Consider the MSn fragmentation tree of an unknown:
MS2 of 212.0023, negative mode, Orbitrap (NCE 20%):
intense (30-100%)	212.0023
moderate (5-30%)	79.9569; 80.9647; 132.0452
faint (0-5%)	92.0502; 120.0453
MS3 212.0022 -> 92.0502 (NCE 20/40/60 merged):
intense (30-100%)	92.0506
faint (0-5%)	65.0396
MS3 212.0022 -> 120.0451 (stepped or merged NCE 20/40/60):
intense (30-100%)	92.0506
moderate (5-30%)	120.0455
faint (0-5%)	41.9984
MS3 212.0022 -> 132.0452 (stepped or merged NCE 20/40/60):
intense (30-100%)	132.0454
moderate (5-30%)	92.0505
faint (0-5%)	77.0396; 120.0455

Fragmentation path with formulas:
C8H6NO4S- -(O3S)-> C8H6NO-
What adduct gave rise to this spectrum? [M-H]-
Which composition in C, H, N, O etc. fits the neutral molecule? C8H7NO4S
How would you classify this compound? Organic acids and derivatives / Organic sulfuric acids and derivatives
Annotation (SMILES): O=S(=O)(O)Oc1c[nH]c2ccccc12
Exam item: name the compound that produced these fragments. Indoxyl sulfate
Taxa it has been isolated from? Persicaria tinctoria, Isatis tinctoria and 2 more
